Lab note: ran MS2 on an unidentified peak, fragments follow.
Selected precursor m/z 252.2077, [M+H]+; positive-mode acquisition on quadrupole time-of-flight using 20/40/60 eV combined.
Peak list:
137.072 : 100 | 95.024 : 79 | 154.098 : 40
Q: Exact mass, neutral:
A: 251.1998
Q: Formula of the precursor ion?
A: C14H26N3O+
Q: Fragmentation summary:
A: 154.098 C7H12N3O+, 137.072 C7H9N2O+, 95.024 C4H3N2O+
Q: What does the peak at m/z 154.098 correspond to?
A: C7H12N3O+
Q: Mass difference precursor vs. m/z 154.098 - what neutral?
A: C7H14
Q: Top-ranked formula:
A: C14H25N3O
Q: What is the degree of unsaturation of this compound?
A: 4
Q: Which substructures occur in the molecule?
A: amide; pyrazole
Q: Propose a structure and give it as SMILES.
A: CC(C)n1ccc(C(=O)NC(C)(C)C(C)(C)C)n1
